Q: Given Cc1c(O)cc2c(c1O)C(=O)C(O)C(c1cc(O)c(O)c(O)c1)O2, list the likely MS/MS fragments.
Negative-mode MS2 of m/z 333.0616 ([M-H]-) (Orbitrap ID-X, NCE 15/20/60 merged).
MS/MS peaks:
71.0502|21
77.0396|4
79.0189|6
97.0295|7
109.0295|5
121.0296|10
137.0245|10
139.0401|21
147.0088|6
165.0193|13
167.0350|5
175.0036|19
193.0137|100
195.0295|4
215.0346|3
229.0499|4
271.0601|8
315.0492|20
333.0593|9
